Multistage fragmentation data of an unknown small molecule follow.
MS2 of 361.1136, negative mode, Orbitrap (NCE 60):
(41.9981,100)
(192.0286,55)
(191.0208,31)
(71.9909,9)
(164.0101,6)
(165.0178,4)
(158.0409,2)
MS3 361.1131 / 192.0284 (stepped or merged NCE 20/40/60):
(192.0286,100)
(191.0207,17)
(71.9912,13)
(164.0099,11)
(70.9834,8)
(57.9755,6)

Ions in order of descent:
C17H18FN4O2S-, minus C7H11N3O2 gives C10H7FNS-
1. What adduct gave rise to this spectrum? [M-H]-
2. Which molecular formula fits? C17H19FN4O2S
3. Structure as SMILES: NC(=O)Nc1cc(-c2cccc(F)c2)sc1C(=O)NC1CCCNC1
